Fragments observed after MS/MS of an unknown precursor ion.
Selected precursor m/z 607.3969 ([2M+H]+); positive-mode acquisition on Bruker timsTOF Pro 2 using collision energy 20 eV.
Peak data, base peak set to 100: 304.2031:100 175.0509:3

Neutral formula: C17H25N3O2. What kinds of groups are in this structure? amide, alcohol, benzene ring, imidazole. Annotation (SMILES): CCC(CC)CN(CC)C(=O)c1ccc2[nH]c(CO)nc2c1.
